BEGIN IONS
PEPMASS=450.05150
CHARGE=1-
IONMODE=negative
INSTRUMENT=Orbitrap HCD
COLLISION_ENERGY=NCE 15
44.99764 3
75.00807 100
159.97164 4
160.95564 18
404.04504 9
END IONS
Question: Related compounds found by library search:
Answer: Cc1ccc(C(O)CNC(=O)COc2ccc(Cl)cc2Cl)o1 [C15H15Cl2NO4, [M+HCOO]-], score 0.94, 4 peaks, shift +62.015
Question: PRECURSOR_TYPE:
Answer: [M+HCOO]-
Question: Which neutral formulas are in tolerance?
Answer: C17H5F2N9O2 (-0.3 ppm), C20H17Cl2NO4 (-0.4 ppm), C14H26Cl2NO2PS2 (+3.3 ppm), C17H16N3O5PS (-3.8 ppm); 111 CHNOPSFCl formulas within 5 ppm
Question: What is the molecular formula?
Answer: C20H17Cl2NO4
Question: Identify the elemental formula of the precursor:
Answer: C21H18Cl2NO6-
Question: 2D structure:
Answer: O=C(COc1ccc(Cl)cc1Cl)NCC(O)c1ccc(-c2ccco2)cc1
Question: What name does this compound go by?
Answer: 2-(2,4-dichlorophenoxy)-N-{2-[4-(furan-2-yl)phenyl]-2-hydroxyethyl}acetamide
